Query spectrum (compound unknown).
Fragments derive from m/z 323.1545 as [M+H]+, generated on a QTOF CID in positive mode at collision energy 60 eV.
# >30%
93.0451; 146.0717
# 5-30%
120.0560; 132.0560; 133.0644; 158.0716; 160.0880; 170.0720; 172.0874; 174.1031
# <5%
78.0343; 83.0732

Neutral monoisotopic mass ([M+H]+): 323.1545 - 1.0073 = 322.1472 Da
Of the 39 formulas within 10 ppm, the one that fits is C15H22N4O2S (+2.7 ppm, RDBE 7).
Fragment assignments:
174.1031 C10H12N3+, loss of C5H11NO2S
172.0874 C10H10N3+, loss of C5H13NO2S
158.0716 C9H8N3+, loss of C6H15NO2S
146.0717 C8H8N3+, loss of C7H15NO2S
120.0560 C6H6N3+, loss of C9H17NO2S
Pieces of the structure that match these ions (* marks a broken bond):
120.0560 *c1nnc2ccccn12
All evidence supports C15H22N4O2S with the connectivity CCCCS(=O)(=O)N1CCCC(c2nnc3ccccn23)C1.
